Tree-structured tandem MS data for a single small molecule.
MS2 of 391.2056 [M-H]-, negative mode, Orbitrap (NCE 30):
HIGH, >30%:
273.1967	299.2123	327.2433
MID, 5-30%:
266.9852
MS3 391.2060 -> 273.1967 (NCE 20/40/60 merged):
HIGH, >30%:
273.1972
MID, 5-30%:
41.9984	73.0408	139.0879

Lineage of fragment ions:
C21H31N2O3S- -(C4H6O2S)-> C17H25N2O-
formula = C21H32N2O3S
smiles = C1CCCC1(NC(=O)CN1CCS(=O)(=O)CC1)c1ccc(C(C)(C)C)cc1
name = N-[1-(4-tert-butylphenyl)cyclopentyl]-2-(1,1-dioxo-1lambda6-thiomorpholin-4-yl)acetamide
